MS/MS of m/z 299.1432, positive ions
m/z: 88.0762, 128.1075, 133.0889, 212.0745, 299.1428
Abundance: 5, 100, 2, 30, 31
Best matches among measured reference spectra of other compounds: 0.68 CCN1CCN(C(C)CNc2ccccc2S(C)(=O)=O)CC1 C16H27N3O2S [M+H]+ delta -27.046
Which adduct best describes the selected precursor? [M+H]+
Neutral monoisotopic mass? 298.1351
Top-ranked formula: C14H22N2O3S
Determine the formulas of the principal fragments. 212.0745 C10H14NO2S+, 128.1075 C7H14NO+, 88.0762 C4H10NO+
Which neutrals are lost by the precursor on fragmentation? C4H9NO (morpholine) to 212.0745
What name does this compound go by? 4-methanesulfonyl-N-[1-(morpholin-4-yl)propan-2-yl]aniline
Elucidated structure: CC(CN1CCOCC1)Nc1ccc(S(C)(=O)=O)cc1
Which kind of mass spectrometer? Bruker timsTOF Pro 2
Which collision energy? 20 eV
Collision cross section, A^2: 169.7
